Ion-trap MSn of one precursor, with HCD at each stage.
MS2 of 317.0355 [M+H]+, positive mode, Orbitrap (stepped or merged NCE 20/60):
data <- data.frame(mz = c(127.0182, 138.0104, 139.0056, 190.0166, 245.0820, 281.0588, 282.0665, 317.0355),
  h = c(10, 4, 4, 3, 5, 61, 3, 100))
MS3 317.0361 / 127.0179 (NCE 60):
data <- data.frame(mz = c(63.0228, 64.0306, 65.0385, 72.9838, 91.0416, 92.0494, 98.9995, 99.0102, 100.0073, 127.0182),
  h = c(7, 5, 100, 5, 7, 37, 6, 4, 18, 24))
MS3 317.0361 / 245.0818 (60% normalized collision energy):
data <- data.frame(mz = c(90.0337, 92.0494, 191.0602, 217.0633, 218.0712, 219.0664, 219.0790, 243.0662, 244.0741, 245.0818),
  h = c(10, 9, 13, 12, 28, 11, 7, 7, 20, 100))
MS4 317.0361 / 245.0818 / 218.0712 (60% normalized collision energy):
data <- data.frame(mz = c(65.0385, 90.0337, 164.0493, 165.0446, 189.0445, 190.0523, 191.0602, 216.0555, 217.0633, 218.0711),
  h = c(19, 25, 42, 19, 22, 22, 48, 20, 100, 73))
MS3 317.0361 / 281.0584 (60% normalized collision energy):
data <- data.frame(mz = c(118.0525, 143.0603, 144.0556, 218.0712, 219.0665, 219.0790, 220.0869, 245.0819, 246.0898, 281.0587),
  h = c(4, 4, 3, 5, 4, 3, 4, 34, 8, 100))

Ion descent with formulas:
C15H11Cl2N4+, minus C9H5ClN3 gives C6H6ClN+
C15H11Cl2N4+, minus Cl2H2 gives C15H9N4+, minus CHN gives C14H8N3+
C15H11Cl2N4+, minus ClH gives C15H10ClN4+
- Formula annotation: C15H10Cl2N4
- Any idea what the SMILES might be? Clc1cccc(Nc2nccc(-c3ccnc(Cl)c3)n2)c1
